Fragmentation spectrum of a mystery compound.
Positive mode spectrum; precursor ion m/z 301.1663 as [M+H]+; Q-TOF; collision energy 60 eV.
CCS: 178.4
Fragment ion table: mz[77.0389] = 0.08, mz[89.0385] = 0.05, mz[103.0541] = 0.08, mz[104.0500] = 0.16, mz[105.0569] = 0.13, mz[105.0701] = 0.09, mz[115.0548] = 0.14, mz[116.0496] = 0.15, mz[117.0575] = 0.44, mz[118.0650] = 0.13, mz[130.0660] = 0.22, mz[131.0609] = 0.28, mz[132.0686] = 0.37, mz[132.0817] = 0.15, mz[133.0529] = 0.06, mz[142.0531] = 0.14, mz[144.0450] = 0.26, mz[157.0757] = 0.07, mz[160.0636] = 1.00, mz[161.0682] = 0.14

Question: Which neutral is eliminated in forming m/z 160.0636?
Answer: C7H13N2O
Question: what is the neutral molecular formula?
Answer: C16H20N4O2
Question: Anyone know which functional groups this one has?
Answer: lactam, aniline nitrogen, benzene ring
Question: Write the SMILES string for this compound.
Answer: N(Cc1nc(CCCC)no1)c1cccc2c1CCNC2=O
